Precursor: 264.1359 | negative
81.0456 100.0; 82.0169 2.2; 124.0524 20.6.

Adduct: [M-H]-
Neutral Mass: 265.1426
Candidate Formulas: C13H19N3O3 (+2.0 ppm), C12H24ClNO3 (-4.9 ppm), C11H16FN7 (-7.3 ppm); 10 CHNOPSFCl formulas within 10 ppm
Formula: C13H19N3O3
Fragments: 124.0524 C5H6N3O-; 81.0456 C4H5N2-
Groups: amide, pyrimidine
Smiles: Cc1cc(NC(=O)CCC2CCC(C)O2)nc(=O)[nH]1
Instrument: Bruker timsTOF Pro 2
Collision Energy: 60 eV
Ccs: 169.3
